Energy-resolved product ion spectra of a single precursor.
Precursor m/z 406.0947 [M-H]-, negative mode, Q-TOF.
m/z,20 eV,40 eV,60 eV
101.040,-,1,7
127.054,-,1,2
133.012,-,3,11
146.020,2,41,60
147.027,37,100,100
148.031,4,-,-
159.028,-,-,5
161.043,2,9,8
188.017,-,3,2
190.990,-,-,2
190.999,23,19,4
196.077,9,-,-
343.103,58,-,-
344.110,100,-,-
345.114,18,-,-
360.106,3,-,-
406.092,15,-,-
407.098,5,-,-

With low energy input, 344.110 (C22H18NOS-) is the prominent product ion; with high energy input, 147.027 (C9H7S-) is.
Formula: C23H21NO2S2
Smiles: CC(NC(=O)c1sc2ccccc2c1CS(C)=O)c1ccc2ccccc2c1
